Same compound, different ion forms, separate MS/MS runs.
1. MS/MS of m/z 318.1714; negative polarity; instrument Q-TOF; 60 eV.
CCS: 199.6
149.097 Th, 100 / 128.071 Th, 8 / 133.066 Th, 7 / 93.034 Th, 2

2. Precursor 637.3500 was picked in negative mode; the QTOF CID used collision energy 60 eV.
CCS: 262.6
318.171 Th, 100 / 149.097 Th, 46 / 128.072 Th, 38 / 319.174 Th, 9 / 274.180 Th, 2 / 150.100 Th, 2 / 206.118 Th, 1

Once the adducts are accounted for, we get 319.1787 from 318.1714 as [M-H]-; 319.1786 from 637.3500 as [2M-H]-.
{"formula": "C18H25NO4", "fragments": "from the [2M-H]- precursor, 318.171 C18H24NO4-, 149.097 C10H13O-, 128.072 C6H10NO2-", "smiles": "CC(C)(C)c1ccccc1OCC(=O)N1CCC(C(=O)O)CC1"}
